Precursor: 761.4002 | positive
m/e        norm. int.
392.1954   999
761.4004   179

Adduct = [2M+Na]+
Formula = C21H27N3O3
Precursor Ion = C42H54N6NaO6+
Instrument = Bruker timsTOF Pro 2
Collision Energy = 20 eV
Ccs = 284.9
